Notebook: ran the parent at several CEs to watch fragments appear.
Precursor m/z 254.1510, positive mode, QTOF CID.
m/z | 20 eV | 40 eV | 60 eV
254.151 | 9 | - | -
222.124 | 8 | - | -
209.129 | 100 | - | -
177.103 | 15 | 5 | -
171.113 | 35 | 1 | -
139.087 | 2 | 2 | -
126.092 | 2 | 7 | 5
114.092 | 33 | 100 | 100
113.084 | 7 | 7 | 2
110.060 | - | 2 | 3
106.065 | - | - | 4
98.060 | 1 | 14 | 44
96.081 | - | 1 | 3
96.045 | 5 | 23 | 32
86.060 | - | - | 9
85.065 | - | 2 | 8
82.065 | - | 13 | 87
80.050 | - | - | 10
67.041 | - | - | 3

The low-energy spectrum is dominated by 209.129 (C11H17N2O2+), the high-energy spectrum by 114.092 (C6H12NO+).
adduct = [M+H]+
fragments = 209.129 C11H17N2O2+; 177.103 C10H13N2O+; 171.113 C8H15N2O2+; 114.092 C6H12NO+; 98.060 C5H8NO+; 96.045 C5H6NO+; 82.065 C5H8N+
formula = C12H19N3O3
smiles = COCC1(C(N)=O)CCCN1Cc1ncc(C)o1
